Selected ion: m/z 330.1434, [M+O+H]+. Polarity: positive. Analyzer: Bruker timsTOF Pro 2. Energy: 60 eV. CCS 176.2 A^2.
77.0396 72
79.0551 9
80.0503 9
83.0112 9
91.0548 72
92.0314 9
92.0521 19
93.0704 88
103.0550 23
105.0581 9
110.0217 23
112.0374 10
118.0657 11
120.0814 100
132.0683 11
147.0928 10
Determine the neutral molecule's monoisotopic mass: 313.1426
Which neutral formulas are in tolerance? C17H19N3O3 (-4.6 ppm), C9H21ClFN7O2 (-5.5 ppm), C10H25ClN5O2P (-7.1 ppm); 35 CHNOPSFCl formulas within 10 ppm
Identify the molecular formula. C17H19N3O3
Note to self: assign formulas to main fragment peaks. 120.0814 C8H10N+; 118.0657 C8H8N+; 103.0550 C8H7+; 83.0112 C4H3O2+; 77.0396 C6H5+
Best-matching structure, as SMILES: n1occc1C(=O)NC1CCN(c2c(C)cc(C)cc2C)C1=O
What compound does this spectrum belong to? N-[2-oxo-1-(2,4,6-trimethylphenyl)pyrrolidin-3-yl]-1,2-oxazole-3-carboxamide
